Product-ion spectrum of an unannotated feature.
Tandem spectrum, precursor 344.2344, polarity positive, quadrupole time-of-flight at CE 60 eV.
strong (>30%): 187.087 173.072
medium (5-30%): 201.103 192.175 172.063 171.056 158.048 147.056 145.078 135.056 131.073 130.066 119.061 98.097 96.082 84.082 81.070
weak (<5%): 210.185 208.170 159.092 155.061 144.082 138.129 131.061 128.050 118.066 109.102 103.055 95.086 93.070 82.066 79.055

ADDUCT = [M+H]+
FORMULA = C20H29N3O2
SMILES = O=c1[nH]c2ccccc2n1C1CCN(CC(O)CC2CCCC2)CC1
